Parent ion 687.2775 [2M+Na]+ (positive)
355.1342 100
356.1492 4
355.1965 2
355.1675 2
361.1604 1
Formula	C17H18F2N4O
Fragments	355.1342 C17H18F2N4NaO+
Rdbe	10
Instrument	Bruker timsTOF Pro 2
Collision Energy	20 eV
Ccs	253.8
